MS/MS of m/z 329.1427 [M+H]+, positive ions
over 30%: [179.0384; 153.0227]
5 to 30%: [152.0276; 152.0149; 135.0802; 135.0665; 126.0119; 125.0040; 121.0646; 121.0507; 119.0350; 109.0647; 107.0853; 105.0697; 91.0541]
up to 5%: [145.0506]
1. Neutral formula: C17H20N4OS
2. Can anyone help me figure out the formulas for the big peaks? 179.0384 C7H7N4S+; 153.0227 C5H5N4S+; 152.0149 C5H4N4S+; 135.0802 C9H11O+; 121.0646 C8H9O+; 121.0507 C5H5N4+; 119.0350 C5H3N4+; 105.0697 C8H9+
3. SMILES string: Cc1ccc(C(C)C)c(OCCSc2ncnc3nc[nH]c23)c1
4. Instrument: Orbitrap ID-X
5. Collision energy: 60% (normalized)
